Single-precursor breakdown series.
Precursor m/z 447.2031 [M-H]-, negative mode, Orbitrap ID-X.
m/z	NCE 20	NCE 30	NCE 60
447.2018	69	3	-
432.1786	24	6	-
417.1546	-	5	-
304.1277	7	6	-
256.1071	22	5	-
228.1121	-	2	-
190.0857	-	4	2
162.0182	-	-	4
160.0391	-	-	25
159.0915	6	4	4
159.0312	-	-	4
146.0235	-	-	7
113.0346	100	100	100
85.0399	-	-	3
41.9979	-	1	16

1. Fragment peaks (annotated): 432.1786 C24H24N4O4-; 256.1071 C14H14N3O2-; 113.0346 C4H5N2O2-; 41.9979 CNO-
2. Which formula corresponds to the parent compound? C25H28N4O4
3. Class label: Organic acids and derivatives > Carboxylic acids and derivatives
4. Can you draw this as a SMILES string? c1cccc2[nH]cc(CCNC(=O)C(C)NC(=O)c3cc4c(OC)ccc(OC)c4n3C)c12
